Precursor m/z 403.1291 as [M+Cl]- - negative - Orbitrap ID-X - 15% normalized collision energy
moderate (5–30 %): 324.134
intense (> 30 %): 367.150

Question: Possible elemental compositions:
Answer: C18H20N6O3 (0.0 ppm), C13H21ClN10O (+2.4 ppm), C17H24F4O4 (-3.7 ppm); 40 CHNOPSFCl formulas within 5 ppm
Question: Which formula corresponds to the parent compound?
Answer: C18H20N6O3
Question: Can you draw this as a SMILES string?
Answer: COCCOc1cc(C(=O)NCc2nnnn2-c2ccc(C)cc2)ccn1
